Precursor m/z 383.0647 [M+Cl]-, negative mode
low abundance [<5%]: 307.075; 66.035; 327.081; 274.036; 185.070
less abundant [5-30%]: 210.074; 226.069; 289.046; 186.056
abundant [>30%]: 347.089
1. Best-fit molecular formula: C14H18F2N2O4S
2. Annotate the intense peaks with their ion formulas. 347.089 C14H17F2N2O4S-, 327.081 C14H16FN2O4S-, 307.075 C14H15N2O4S-, 289.046 C11H11F2N2O3S-, 274.036 C11H10F2NO3S-, 210.074 C11H10F2NO-
3. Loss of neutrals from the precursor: ClH (hydrogen chloride) to 347.089
4. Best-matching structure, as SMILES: CC(O)CNS(=O)(=O)c1ccc(C(=O)N2CC(F)C(F)C2)cc1
5. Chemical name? 4-[(3R,4S)-3,4-difluoropyrrolidine-1-carbonyl]-N-(2-hydroxypropyl)benzene-1-sulfonamide
6. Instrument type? Bruker timsTOF Pro 2
7. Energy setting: stepped 20/40/60 eV
8. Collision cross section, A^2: 175.0
